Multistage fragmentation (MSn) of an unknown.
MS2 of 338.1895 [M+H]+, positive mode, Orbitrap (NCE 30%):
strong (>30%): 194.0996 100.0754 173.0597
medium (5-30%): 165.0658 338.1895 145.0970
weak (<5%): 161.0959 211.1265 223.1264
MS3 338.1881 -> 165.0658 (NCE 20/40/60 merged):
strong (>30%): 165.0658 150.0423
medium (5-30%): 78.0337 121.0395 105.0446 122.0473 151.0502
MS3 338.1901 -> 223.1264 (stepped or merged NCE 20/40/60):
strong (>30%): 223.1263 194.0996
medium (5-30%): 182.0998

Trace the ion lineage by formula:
C17H28N3O2S+ -(C5H9NO2)-> C12H19N2S+
What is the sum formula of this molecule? C17H27N3O2S
Compound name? N-[2-(4-cyclohexyl-1,3-thiazol-2-yl)ethyl]-2-(morpholin-4-yl)acetamide
Which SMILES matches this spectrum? O=C(CN1CCOCC1)NCCc1nc(C2CCCCC2)cs1
